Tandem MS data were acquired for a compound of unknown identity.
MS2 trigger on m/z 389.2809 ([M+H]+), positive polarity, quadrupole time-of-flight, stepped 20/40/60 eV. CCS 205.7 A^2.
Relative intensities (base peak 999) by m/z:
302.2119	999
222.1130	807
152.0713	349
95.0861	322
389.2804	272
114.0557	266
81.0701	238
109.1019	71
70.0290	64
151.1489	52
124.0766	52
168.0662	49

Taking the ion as [M+H]+, the neutral mass is 389.2809 - 1.0073 = 388.2736 Da.
Note: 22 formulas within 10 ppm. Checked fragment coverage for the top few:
C23H36N2O3 +2.7 ppm, 100%
C18H37ClN6O +4.9 ppm, 92%
C17H37N6O2P +5.3 ppm, 100%
C16H33FN8O2 +6.6 ppm, 100%
Coverage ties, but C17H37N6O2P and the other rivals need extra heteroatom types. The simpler C23H36N2O3 is right (+2.7 ppm; RDBE 7).
My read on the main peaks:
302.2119 C19H28NO2+, loss of morpholine (C4H9NO)
222.1130 C12H16NO3+, loss of C11H21N
152.0713 C8H10NO2+, loss of C15H27NO
114.0557 C5H8NO2+, loss of C18H29NO
95.0861 C7H11+, loss of C16H26N2O3
Rough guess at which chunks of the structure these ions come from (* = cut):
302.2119 *C(=O)C1CC=CCC1C(=O)NC1CCC2(CCCCC2)CC1
222.1130 *C(=O)C1CC=CCC1C(=O)N1CCOCC1
152.0713 *NC(=O)C1CC=CCC1C(*)=O
114.0557 *C(=O)N1CCOCC1
Confirmed: O=C(NC1CCC2(CCCCC2)CC1)C1CC=CCC1C(=O)N1CCOCC1 (C23H36N2O3).
